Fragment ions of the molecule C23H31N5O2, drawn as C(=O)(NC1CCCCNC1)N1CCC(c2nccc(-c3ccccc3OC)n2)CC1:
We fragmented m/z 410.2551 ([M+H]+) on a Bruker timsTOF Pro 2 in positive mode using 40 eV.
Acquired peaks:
(97.0753, 2) (C5H9N2+); (98.0969, 21) (C6H12N+); (141.1028, 41) (C7H13N2O+); (227.1185, 3) (C14H15N2O+); (238.1110, 5); (253.1342, 30) (C16H17N2O+); (268.1450, 13) (C16H18N3O+); (270.1608, 100) (C16H20N3O+); (296.1411, 5) (C17H18N3O2+)
Collision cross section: 194.9
